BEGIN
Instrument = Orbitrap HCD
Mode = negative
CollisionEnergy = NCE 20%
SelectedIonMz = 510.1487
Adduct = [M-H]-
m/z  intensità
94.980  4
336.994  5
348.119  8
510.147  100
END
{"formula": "C29H25N3O4S", "smiles": "Cc1ccccc1C(=O)N1CCc2cc(-c3nc(NC(=O)Cc4ccc5c(c4)OCO5)sc3C)ccc21"}
